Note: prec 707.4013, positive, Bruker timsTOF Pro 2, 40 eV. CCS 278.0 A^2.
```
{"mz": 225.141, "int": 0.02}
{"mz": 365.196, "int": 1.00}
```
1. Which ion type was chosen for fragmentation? [2M+Na]+
2. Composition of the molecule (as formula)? C19H26N4O2
3. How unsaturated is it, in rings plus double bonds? 9
